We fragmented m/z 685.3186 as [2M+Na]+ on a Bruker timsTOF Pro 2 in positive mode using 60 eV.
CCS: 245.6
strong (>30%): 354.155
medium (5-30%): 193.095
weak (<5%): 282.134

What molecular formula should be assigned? C16H21N5O3. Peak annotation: 354.155 C16H21N5NaO3+, 193.095 C8H14N2NaO2+. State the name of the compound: ethyl N-{1-[2-(1H-1,2,3-benzotriazol-1-yl)acetyl]piperidin-3-yl}carbamate. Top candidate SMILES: C1CCN(C(=O)Cn2nnc3ccccc32)CC1NC(=O)OCC.
